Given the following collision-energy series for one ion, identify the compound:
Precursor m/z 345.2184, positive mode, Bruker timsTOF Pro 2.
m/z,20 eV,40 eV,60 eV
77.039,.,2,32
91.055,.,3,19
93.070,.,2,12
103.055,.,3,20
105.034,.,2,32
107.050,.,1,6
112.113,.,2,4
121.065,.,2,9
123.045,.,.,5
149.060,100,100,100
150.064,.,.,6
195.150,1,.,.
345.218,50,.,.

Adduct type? [M+H]+. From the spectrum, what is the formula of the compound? C20H28N2O3. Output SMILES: CCC1CN(C(=O)C2CC2)CCC1NCc1cccc2c1OCCO2. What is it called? 1-cyclopropanecarbonyl-N-[(2,3-dihydro-1,4-benzodioxin-5-yl)methyl]-3-ethylpiperidin-4-amine.
